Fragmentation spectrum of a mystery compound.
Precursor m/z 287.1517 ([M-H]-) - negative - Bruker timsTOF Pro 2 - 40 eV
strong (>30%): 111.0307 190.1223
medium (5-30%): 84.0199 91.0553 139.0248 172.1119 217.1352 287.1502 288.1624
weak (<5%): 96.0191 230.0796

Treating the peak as [M-H]- leaves a neutral of 287.1517 + 1.0073 = 288.1590 Da.
Mass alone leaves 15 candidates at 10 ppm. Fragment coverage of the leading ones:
C15H20N4O2 +1.2 ppm, 98%
C12H21FN4O3 -2.7 ppm, 91%
C10H21ClN8 +4.2 ppm, 89%
C8H17FN10O +6.6 ppm, 98%
Rather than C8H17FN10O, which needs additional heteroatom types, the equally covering C15H20N4O2 is selected (+1.2 ppm, RDBE 8).
Fragment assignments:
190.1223 C12H16NO-, loss of C3H3N3O
172.1119 C12H14N-, loss of C3H5N3O2
139.0248 C4H3N4O2-, loss of C11H16
111.0307 C3H3N4O-, loss of C12H16O
96.0191 C3H2N3O-, loss of C12H17NO
91.0553 C7H7-, loss of C8H12N4O2
84.0199 C2H2N3O-, loss of C13H17NO
Annotation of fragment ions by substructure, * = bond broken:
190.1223 *NC(=O)c1ccccc1CC(C)(C)C
139.0248 *C(=O)NCc1n[nH]c(=O)[nH]1
111.0307 *NCc1n[nH]c(=O)[nH]1
96.0191 *Cc1n[nH]c(=O)[nH]1
Formula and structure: C15H20N4O2; CC(C)(C)Cc1ccccc1C(=O)NCc1n[nH]c(=O)[nH]1
